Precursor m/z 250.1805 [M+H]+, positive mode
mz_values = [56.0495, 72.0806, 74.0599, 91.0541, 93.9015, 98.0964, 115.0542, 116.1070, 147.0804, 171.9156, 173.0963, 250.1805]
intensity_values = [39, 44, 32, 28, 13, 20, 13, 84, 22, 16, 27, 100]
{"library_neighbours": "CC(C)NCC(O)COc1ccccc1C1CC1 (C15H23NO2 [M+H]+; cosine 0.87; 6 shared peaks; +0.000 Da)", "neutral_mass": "249.1729", "candidate_formulas": "C8H23N7S (-1.4 ppm), C15H23NO2 (+1.4 ppm), C10H24ClN5 (+4.8 ppm); 4 CHNOPSFCl formulas within 5 ppm", "formula": "C15H23NO2", "smiles": "C=CCc1ccccc1OCC(O)CNC(C)C", "name": "Alprenolol", "instrument": "Orbitrap ID-X, MSn scans merged into one pseudo-MS2", "collision_energy": "stepped or merged NCE 20/30/40/60"}
